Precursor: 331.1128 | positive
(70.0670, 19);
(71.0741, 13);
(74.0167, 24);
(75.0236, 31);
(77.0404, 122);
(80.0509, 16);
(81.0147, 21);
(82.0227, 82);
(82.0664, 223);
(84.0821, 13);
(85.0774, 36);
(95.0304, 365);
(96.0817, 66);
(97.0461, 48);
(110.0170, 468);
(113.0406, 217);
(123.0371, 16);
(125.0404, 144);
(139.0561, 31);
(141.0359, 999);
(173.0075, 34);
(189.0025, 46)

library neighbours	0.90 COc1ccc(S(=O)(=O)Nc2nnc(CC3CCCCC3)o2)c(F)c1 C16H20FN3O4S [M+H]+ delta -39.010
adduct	[M+H]+
neutral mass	330.1050
formula	C14H19FN2O4S
fragments	110.0170 C6H3FO+; 95.0304 C6H4F+; 82.0664 C5H8N+
smiles	CCC1C(=O)NCCCN1S(=O)(=O)c1ccc(OC)cc1F
instrument	Bruker timsTOF Pro 2
collision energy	60 eV
ccs	169.8
